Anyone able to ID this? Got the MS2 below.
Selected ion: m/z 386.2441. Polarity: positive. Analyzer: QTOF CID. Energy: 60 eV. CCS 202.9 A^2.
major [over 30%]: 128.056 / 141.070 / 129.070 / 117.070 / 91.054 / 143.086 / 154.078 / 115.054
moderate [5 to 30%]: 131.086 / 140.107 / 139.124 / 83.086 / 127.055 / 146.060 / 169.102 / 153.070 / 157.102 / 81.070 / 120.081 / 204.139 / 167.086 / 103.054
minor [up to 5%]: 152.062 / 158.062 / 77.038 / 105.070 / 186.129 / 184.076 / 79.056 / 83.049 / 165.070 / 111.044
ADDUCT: [M+H]+
DIAGNOSTIC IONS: 91.054 = benzyl/tropylium
FORMULA: C22H31N3O3
GROUPS: amide; urea; benzene ring; pyrrolidine
SMILES: CNC(=O)C1CCC(NC(=O)N2CC(c3ccccc3)C3COCCC32)CC1
